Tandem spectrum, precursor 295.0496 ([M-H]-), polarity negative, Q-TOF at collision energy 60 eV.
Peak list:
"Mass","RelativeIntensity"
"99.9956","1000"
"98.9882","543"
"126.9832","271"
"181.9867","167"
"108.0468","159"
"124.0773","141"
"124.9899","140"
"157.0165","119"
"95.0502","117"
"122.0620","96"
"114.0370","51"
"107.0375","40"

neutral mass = 296.0564
precursor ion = C13H12ClN2O4-
formula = C13H13ClN2O4
rdbe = 8
smiles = Cc1oc(CN(C)C(=O)c2cc(Cl)c[nH]2)cc1C(=O)O
